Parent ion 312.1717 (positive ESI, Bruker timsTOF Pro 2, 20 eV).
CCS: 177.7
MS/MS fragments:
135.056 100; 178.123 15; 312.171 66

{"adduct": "[M+H]+", "formula": "C18H21N3O2", "fragments": "178.123 C11H16NO+, 135.056 C7H7N2O+", "smiles": "Cc1cc(NC(=O)N2CCOC(Cc3ccccc3)C2)ccn1"}
